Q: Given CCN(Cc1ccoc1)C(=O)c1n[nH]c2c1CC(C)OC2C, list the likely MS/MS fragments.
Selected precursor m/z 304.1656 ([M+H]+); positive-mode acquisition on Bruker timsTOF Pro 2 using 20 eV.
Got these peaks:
<pre>
81.035 [100%] C5H5O+;
304.166 [44%] C16H22N3O3+;
222.124 [27%] C11H16N3O2+;
177.066 [27%] C9H9N2O2+;
233.129 [23%];
179.082 [19%] C9H11N2O2+;
259.109 [13%] C14H15N2O3+;
236.140 [9%] C12H18N3O2+;
215.082 [9%] C12H11N2O2+;
260.139 [7%] C14H18N3O2+;
165.102 [3%] C9H13N2O+;
206.128 [2%] C11H16N3O+
</pre>
